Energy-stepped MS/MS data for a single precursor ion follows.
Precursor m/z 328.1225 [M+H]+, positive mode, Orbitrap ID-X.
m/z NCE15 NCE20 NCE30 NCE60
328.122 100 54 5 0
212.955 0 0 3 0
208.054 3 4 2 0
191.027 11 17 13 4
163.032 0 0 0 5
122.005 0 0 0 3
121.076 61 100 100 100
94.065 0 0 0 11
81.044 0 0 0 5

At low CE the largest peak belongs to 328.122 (C16H18N5OS+); by high CE, 121.076 (C7H9N2+) is largest.
- Which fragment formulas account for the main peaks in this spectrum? 191.027 C9H7N2OS+, 121.076 C7H9N2+, 94.065 C6H8N+
- Which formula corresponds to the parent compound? C16H17N5OS
- Predicted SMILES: Cc1nc(-n2cccc2)sc1C(=O)NC1CCn2nccc2C1
